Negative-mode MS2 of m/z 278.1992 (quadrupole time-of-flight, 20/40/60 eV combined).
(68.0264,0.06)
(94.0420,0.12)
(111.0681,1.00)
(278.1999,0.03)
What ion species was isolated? [M-H]-. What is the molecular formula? C14H25N5O. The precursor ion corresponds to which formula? C14H24N5O-. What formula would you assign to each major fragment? 111.0681 C4H7N4-, 94.0420 C4H4N3-, 68.0264 C2H2N3-. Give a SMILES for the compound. CC(CCC1CCCC1)NC(=O)NC(C)c1nc[nH]n1.
